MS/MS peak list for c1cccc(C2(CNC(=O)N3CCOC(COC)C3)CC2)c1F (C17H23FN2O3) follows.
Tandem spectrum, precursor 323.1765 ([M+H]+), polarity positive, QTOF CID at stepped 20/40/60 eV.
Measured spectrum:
large (over 30%) at m/z 132.1025 [C6H14NO2+].
medium (5 to 30%) at m/z 74.0601 [C3H8NO+] 100.0759 [C5H10NO+] 102.0552 [C4H8NO2+] 109.0452 [C7H6F+] 114.0553 [C5H8NO2+] 116.0710 [C5H10NO2+] 149.0765 [C10H10F+] 158.0819 [C7H12NO3+] 323.1768 [C17H24FN2O3+].
small (up to 5%) at m/z 126.0556 175.1088 [C7H15N2O3+].
